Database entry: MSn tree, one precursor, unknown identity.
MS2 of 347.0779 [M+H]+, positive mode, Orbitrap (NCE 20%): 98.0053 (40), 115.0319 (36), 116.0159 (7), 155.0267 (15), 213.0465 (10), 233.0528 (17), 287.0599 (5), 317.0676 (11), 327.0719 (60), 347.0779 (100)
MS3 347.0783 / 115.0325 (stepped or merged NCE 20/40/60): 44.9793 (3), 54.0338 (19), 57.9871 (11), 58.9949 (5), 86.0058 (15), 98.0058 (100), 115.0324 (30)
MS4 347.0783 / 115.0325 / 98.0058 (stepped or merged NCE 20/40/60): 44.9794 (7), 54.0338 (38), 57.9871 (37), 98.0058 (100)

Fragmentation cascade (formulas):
C13H14F3N4O2S+, minus C9H7F3N2O2 gives C4H7N2S+, minus H3N gives C4H4NS+
1. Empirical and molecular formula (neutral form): C13H13F3N4O2S
2. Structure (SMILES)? O=C(Cn1nc(C(F)(F)F)c2c1CCOC2)NCc1nccs1
